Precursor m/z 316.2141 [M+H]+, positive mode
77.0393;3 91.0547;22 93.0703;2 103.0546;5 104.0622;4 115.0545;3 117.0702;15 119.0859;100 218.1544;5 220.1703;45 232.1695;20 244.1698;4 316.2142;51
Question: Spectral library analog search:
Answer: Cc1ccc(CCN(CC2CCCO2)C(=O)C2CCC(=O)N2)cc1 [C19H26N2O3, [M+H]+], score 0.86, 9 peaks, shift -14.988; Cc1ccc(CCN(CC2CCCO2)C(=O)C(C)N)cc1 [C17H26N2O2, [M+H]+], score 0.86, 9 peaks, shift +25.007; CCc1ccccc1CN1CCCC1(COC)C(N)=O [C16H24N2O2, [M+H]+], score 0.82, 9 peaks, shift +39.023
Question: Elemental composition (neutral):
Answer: C17H25N5O
Question: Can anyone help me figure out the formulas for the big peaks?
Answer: 220.1703 C14H22NO+, 119.0859 C9H11+, 91.0547 C7H7+
Question: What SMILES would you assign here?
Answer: Cc1ccc(CCN(Cc2nnn(C)n2)CC2CCCO2)cc1
Question: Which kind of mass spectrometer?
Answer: Bruker timsTOF Pro 2
Question: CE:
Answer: 20/40/60 eV combined
Question: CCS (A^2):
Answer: 174.1
